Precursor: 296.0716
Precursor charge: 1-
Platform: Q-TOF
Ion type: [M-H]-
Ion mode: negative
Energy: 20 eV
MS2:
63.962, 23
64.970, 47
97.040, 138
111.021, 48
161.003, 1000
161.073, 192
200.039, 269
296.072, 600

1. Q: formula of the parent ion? C12H14N3O4S-
2. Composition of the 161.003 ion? C4H5N2O3S-
3. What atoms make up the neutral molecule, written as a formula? C12H15N3O4S
4. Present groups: methoxy, aniline nitrogen, sulfonamide, benzene ring
5. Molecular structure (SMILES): COc1ccc(CNS(=O)(=O)c2c(N)noc2C)cc1
